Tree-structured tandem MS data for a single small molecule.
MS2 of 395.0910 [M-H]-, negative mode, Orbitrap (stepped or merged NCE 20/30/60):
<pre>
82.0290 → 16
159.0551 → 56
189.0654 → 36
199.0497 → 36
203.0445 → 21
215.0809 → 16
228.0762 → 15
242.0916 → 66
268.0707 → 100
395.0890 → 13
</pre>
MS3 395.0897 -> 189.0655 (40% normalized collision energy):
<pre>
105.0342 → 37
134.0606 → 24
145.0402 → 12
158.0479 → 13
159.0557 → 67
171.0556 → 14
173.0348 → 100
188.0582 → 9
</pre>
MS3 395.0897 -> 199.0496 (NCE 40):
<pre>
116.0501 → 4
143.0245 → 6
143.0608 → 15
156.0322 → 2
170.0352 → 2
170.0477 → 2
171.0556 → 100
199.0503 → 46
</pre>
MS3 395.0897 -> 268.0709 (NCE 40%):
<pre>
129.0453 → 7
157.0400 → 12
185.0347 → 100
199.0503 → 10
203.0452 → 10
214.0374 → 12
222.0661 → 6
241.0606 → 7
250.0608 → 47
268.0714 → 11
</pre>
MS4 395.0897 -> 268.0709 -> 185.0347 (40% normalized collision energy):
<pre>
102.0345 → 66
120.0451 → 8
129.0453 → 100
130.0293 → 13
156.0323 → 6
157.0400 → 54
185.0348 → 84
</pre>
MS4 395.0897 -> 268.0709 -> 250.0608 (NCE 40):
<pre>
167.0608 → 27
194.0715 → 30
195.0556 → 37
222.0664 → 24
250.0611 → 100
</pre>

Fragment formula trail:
C20H16ClN4O3- -(C10H7ClN2O)-> C10H9N2O2-
C20H16ClN4O3- -(C6H6ClN)-> C14H10N3O3- -(C4H5NO)-> C10H5N2O2-
C20H16ClN4O3- -(C6H6ClN)-> C14H10N3O3- -(H2O)-> C14H8N3O2-
Formula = C20H17ClN4O3
Smiles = c1c(C(=O)NC2CC2)ccc2c1ncc(=O)n2CC(=O)Nc1ccc(Cl)cc1
